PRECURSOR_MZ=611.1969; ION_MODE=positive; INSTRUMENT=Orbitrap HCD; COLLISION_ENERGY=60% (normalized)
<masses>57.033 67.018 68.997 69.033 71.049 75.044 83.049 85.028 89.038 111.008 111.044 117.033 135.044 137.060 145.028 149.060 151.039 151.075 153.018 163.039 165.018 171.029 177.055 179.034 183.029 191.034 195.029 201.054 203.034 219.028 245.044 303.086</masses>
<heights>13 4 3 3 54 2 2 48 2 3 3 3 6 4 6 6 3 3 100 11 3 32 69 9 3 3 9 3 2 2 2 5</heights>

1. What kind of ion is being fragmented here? [M+H]+
2. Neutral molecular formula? C28H34O15
3. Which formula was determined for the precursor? C28H35O15+
4. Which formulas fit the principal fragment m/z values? 177.055 C10H9O3+; 153.018 C7H5O4+; 71.049 C4H7O+
5. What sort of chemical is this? Flavonoid glycosides
6. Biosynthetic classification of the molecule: Shikimates and Phenylpropanoids > Flavonoids > Flavanones
7. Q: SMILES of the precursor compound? COc1ccc(C2CC(=O)c3c(O)cc(OC4OC(COC5OC(C)C(O)C(O)C5O)C(O)C(O)C4O)cc3O2)cc1O
8. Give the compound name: hesperidin
9. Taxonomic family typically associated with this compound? Rutaceae
